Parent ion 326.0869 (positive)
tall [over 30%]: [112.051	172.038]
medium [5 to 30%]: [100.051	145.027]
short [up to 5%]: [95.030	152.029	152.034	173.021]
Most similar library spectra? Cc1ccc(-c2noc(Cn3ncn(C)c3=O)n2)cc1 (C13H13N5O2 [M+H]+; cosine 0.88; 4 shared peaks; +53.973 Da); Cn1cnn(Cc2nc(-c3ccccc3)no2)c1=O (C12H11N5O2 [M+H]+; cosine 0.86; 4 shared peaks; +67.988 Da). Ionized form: [M+H]+. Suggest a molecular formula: C13H10F3N5O2. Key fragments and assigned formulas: 145.027 C7H4F3+, 100.051 C3H6N3O+. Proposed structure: FC(F)(F)c1cccc(-c2noc(Cn3ncn(C)c3=O)n2)c1. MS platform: Bruker timsTOF Pro 2. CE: 60 eV. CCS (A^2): 168.8.
